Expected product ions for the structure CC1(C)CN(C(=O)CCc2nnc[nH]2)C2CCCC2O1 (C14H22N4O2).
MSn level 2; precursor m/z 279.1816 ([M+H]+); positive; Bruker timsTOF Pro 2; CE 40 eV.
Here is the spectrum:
strong (>30%): 96.056 124.051
medium (5-30%): 72.081 138.128 156.139
